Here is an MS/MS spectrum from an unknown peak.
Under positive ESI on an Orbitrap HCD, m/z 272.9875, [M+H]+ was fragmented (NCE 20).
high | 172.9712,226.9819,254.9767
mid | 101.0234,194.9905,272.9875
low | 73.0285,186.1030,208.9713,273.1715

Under [M+H]+, neutral M equals 272.9875 - 1.0073 = 271.9802 Da.
Elemental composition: C9H9BrN2O3, +2.1 ppm, RDBE 6.
Main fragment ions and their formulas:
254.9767 C9H8BrN2O2+, loss of water (H2O)
226.9819 C8H8BrN2O+, loss of formic acid (or H2O + CO) (CH2O2)
208.9713 C8H6BrN2+, loss of CH4O3
172.9712 C5H6BrN2+, loss of C4H4O3
101.0234 C4H5O3+, loss of C5H5BrN2
Substructure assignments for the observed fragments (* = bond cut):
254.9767 *C(=O)CCC(=O)Nc1ccc(Br)cn1
226.9819 *CCC(=O)Nc1ccc(Br)cn1
172.9712 *Nc1ccc(Br)cn1
101.0234 *C(=O)CCC(=O)O
Result: Bikinin | C9H9BrN2O3 | O=C(O)CCC(=O)Nc1ccc(Br)cn1
